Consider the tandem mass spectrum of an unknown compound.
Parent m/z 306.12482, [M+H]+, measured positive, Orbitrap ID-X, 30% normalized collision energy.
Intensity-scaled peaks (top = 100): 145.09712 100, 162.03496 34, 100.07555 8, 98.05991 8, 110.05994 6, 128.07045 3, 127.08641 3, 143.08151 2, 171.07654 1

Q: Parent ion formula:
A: C15H17FN3O3+
Q: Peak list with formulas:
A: 162.03496 C9H5FNO+, 145.09712 C6H13N2O2+, 110.05994 C6H8NO+, 100.07555 C5H10NO+, 98.05991 C5H8NO+
Q: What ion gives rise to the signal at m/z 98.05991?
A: C5H8NO+
Q: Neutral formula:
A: C15H16FN3O3
Q: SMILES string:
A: NC(=O)C1(O)CCN(C(=O)c2cc3c(F)cccc3[nH]2)CC1
